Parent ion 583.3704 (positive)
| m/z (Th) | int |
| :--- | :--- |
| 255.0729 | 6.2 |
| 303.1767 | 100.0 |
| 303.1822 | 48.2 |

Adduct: [2M+Na]+
Neutral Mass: 280.1899
Formula: C14H24N4O2
Precursor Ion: C28H48N8NaO4+
Instrument: Bruker timsTOF Pro 2
Collision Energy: 60 eV
Ccs: 233.1
